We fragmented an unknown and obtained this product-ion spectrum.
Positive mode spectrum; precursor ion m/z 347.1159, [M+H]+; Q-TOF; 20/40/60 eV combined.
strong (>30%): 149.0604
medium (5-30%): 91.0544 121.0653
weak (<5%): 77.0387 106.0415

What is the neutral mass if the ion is [M+H]+? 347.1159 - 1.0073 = 346.1086 Da.
Taking C18H19ClN2O3 from the 89 candidates at 10 ppm (+0.6 ppm error, RDBE 10).
How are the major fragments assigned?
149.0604 C9H9O2+, loss of C9H11ClN2O
121.0653 C8H9O+, loss of C10H11ClN2O2
91.0544 C7H7+, loss of C11H13ClN2O3
77.0387 C6H5+, loss of C12H15ClN2O3; phenyl
Which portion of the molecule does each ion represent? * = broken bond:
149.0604 *C(=O)c1ccc(OC)cc1C
121.0653 *c1ccc(OC)cc1C
91.0544 *c1ccc(*)c(C)c1
77.0387 *c1ccccc1*
Answer: C18H19ClN2O3, O=C(NCCNC(=O)c1ccccc1Cl)c1ccc(OC)cc1C
